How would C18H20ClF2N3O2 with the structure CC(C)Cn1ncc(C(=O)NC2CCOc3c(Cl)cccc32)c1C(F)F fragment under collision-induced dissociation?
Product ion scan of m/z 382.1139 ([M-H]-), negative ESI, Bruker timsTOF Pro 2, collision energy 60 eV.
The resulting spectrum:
| m/z | rel. int. |
|---|---|
| 91.019 | 6 |
| 106.066 | 28 |
| 110.999 | 3 |
| 117.027 | 3 |
| 117.045 | 4 |
| 126.996 | 71 |
| 133.028 | 3 |
| 133.077 | 4 |
| 138.011 | 49 |
| 151.991 | 43 |
| 153.083 | 8 |
| 154.007 | 100 |
| 200.998 | 3 |
| 222.033 | 3 |
| 235.039 | 22 |
| 256.999 | 20 |
| 258.006 | 12 |
| 260.002 | 16 |
| 270.007 | 15 |
| 277.006 | 5 |
